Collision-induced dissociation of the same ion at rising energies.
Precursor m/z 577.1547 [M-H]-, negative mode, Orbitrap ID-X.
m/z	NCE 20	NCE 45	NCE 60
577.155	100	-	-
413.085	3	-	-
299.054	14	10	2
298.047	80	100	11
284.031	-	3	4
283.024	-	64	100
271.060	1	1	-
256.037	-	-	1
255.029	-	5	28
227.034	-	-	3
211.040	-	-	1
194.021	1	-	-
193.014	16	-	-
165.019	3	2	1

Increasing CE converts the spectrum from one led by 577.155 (C27H29O14-) to one led by 283.024 (C15H7O6-).
Formula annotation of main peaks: 299.054 C16H11O6-, 298.047 C16H10O6-, 283.024 C15H7O6-, 255.029 C14H7O5-. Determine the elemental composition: C27H30O14. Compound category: Flavonoids / Flavonoid glycosides. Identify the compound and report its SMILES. COc1cc(O)c2c(=O)c(OC3OC(CO)C(O)C3OC3OC(C)C(O)C(O)C3O)c(-c3ccc(O)cc3)oc2c1.
